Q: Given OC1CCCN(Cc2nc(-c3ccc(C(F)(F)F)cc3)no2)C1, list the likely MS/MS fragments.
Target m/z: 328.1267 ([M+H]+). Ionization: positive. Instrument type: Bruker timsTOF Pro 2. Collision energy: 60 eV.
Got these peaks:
71.049 / 4 [C4H7O+], 84.081 / 20 [C5H10N+], 86.060 / 5 [C4H8NO+], 96.081 / 15 [C6H10N+], 114.092 / 100 [C6H12NO+]
CCS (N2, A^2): 179.8
